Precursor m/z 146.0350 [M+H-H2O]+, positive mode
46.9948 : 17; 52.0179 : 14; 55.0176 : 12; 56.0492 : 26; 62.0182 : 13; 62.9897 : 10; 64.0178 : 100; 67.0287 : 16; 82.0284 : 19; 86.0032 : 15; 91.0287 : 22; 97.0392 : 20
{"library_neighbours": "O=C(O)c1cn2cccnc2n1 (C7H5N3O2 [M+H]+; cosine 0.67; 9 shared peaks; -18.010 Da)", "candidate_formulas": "C7H5N3O2 (+0.7 ppm)", "formula": "C7H5N3O2", "instrument": "Orbitrap ID-X", "collision_energy": "NCE 60%"}
